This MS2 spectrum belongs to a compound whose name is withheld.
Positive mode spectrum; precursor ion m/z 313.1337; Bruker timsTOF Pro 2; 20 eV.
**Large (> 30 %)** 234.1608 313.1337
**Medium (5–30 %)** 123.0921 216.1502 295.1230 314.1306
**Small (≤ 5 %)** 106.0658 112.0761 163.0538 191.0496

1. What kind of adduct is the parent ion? [M+H]+
2. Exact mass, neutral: 312.1256
3. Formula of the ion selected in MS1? C13H21N4O3S+
4. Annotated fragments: 295.1230 C13H19N4O2S+; 234.1608 C13H20N3O+; 216.1502 C13H18N3+; 123.0921 C7H11N2+; 106.0658 C7H8N+
5. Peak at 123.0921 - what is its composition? C7H11N2+
6. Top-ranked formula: C13H20N4O3S
7. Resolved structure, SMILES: C1CN(S(N)(=O)=O)CCC1C(=O)NCc1ncccc1C
